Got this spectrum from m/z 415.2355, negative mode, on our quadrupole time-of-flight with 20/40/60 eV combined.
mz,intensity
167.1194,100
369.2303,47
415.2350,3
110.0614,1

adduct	[M+HCOO]-
candidate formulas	C21H30N4O2 (+1.1 ppm), C21H38OS2 (+2.4 ppm), C14H35N4O5P (+7.5 ppm), C19H29F3N4 (+7.7 ppm), C11H34N10S2 (-9.8 ppm); 36 CHNOPSFCl formulas within 10 ppm
formula	C21H30N4O2
groups	amide, aniline nitrogen, urea, benzene ring, piperidine
smiles	N1(C)CCC(CNC(=O)N2CCCC(C(=O)NC3CC3)C2)c2ccccc21
